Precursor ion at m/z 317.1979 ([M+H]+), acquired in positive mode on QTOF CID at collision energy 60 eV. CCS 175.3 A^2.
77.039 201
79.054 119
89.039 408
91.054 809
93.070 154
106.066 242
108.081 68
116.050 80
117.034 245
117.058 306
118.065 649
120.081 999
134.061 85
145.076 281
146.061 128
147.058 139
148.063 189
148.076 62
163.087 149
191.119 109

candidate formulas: C17H24N4O2 (+2.2 ppm), C12H25ClN8 (+4.9 ppm), C14H28N4O2S (-8.5 ppm); 18 CHNOPSFCl formulas within 10 ppm
formula: C17H24N4O2
fragments: 145.076 C9H9N2+, 120.081 C8H10N+, 118.065 C8H8N+, 117.058 C8H7N+, 117.034 C8H5O+, 106.066 C7H8N+, 91.054 C7H7+, 89.039 C7H5+
groups: amide; aniline nitrogen; benzene ring
smiles: CCCCc1noc(CNc2cc(C(=O)NCC)ccc2C)n1
